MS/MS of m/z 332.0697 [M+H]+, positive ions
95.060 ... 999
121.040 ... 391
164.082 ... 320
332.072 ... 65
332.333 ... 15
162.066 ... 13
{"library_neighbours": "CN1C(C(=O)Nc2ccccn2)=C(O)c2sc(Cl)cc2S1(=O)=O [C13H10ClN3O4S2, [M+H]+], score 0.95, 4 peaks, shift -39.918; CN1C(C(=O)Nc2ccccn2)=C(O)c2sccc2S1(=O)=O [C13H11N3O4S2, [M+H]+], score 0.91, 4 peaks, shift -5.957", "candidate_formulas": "C15H13N3O4S (-0.8 ppm), C10H16F2NO7P (-2.5 ppm), C23H9NO2 (-2.7 ppm), C16H9N7S (-4.8 ppm); 42 CHNOPSFCl formulas within 5 ppm", "formula": "C15H13N3O4S", "instrument": "Orbitrap ID-X", "collision_energy": "NCE 20%"}
